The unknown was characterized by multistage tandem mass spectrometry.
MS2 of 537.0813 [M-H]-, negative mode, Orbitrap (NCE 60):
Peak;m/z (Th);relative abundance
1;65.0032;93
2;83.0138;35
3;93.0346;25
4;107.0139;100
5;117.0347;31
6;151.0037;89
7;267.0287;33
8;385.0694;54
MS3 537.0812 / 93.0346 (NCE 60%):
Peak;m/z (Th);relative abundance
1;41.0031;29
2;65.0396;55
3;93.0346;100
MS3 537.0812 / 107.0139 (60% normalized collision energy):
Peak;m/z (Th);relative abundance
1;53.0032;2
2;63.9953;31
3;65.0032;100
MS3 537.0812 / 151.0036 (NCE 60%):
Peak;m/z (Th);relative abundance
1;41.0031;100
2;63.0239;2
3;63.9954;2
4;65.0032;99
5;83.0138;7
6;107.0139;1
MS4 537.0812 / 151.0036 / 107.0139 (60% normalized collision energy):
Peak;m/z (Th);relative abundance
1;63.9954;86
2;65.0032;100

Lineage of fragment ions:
C30H17O10-, minus C24H12O9 gives C6H5O-
{"formula": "C30H18O10", "class": "Flavonoids / Biflavonoids and polyflavonoids", "smiles": "O=c1c(-c2c(O)cc(O)c3c(=O)cc(-c4ccc(O)cc4)oc23)c(-c2ccc(O)cc2)oc2cc(O)cc(O)c12", "name": "3,8'-Biapigenin", "main_family": "Hypericaceae"}
